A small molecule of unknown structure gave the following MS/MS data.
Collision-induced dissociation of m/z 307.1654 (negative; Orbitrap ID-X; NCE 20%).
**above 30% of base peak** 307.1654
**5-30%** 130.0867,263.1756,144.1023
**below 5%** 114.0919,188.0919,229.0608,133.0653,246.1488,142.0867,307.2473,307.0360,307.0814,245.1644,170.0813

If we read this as [M-H]-, the neutral should be 307.1654 + 1.0073 = 308.1727 Da.
At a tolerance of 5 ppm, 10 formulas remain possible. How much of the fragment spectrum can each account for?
C11H25ClN6O2 -0.2 ppm, 57%
C10H25N6O3P +0.3 ppm, 64%
C9H21FN8O3 +2.0 ppm, 58%
C16H24N2O4 -3.0 ppm, 95%
Note: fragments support C16H24N2O4 best. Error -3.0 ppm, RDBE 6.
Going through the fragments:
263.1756 C15H23N2O2-, loss of carbon dioxide (CO2)
144.1023 C7H14NO2-, loss of C9H9NO2
130.0867 C6H12NO2-, loss of C10H11NO2
114.0919 C6H12NO-, loss of C10H11NO3
Annotation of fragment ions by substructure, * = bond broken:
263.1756 *C(CC(C)C)NC(=O)C(O)C(N)Cc1ccccc1
144.1023 *C(CC(C)C)NC(=O)C(*)O
130.0867 *NC(CC(C)C)C(=O)O
Chemotaxonomic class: Organic acids and derivatives > Peptidomimetics > Hybrid peptides
Which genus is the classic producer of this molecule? Streptomyces
Confirmed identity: Bestatin, C16H24N2O4, CC(C)CC(NC(=O)C(O)C(N)Cc1ccccc1)C(=O)O
FYI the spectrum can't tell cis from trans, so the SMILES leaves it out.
